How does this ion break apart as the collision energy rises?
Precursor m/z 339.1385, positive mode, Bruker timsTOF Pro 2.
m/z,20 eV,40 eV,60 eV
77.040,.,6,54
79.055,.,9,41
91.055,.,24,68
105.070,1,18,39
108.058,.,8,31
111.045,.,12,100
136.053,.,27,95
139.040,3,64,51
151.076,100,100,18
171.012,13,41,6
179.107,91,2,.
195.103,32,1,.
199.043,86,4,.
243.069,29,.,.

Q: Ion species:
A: [M+H]+
Q: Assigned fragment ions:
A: 243.069 C11H15O4S+, 199.043 C9H11O3S+, 179.107 C11H15O2+, 151.076 C9H11O2+, 105.070 C8H9+, 77.040 C6H5+
Q: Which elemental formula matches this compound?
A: C16H22N2O4S
Q: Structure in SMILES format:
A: CCOc1cc(S(=O)(=O)n2nc(C)cc2C)c(OCC)cc1C
Q: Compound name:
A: 1-(2,5-diethoxy-4-methylbenzenesulfonyl)-3,5-dimethyl-1H-pyrazole
